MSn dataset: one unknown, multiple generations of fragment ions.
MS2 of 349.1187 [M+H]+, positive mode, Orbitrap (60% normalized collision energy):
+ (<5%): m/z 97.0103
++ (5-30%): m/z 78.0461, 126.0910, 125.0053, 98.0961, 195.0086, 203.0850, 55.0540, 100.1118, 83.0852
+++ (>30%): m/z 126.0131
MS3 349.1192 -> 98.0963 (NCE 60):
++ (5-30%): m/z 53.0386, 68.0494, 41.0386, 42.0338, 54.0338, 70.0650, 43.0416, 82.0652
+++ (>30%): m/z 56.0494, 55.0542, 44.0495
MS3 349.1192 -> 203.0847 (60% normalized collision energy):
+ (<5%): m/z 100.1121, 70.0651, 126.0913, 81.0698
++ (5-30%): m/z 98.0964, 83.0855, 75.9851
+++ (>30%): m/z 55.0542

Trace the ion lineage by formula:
C15H20F3N2O2S+ -(C9H8F3NO2S)-> C6H12N+
C15H20F3N2O2S+ -(C7H5F3)-> C8H15N2O2S+
- what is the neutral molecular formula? C15H19F3N2O2S
- Please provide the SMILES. O=C(CN=S(=O)(c1ccccc1)C(F)(F)F)N1CCCCCC1
